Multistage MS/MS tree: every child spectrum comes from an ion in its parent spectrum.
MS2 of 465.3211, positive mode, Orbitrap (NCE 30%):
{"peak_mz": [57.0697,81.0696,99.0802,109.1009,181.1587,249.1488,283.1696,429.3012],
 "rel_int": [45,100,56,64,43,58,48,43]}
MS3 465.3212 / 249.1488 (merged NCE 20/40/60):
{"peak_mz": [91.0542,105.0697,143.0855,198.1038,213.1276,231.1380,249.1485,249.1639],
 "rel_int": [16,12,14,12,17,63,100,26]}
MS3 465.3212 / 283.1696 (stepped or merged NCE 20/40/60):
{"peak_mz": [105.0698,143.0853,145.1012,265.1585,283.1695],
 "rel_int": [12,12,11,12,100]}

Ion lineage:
C27H45O6+, minus C12H24O3 gives C15H21O3+
C27H45O6+, minus C8H22O4 gives C19H23O2+
{"adduct": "[M+H]+", "formula": "C27H44O6", "smiles": "CC(C)CCC(O)C(C)(O)C1CCC2(O)C3=CC(=O)C4CC(O)C(O)CC4(C)C3CCC12C", "name": "Ponasterone A"}
